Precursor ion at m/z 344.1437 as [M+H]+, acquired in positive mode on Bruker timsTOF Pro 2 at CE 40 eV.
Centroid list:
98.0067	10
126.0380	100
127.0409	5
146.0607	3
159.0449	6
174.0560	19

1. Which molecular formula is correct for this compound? C18H21N3O2S
2. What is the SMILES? CCC(NC(=O)c1oc2ccccc2c1CN(C)C)c1nccs1
